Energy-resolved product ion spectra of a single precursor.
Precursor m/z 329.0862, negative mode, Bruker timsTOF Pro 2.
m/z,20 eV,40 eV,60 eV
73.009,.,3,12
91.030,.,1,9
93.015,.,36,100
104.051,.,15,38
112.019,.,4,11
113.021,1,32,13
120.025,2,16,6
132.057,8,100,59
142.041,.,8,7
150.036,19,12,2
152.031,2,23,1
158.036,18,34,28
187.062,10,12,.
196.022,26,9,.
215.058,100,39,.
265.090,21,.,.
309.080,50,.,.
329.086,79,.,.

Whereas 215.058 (C10H7N4O2-) is the most intense fragment under gentle conditions, 93.015 (C6H2F-) prevails under harsh ones.
How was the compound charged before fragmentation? [M-H]-. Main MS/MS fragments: 309.080 C16H10FN4O2-, 265.090 C15H10FN4-, 215.058 C10H7N4O2-, 196.022 C9H4F2NO2-, 187.062 C9H7N4O-, 158.036 C8H4N3O-, 152.031 C8H4F2N-, 150.036 C8H5FNO-. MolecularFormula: C16H12F2N4O2. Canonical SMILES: O=C(CNC(=O)c1ccc(F)cc1F)Nc1ccc2c[nH]nc2c1.
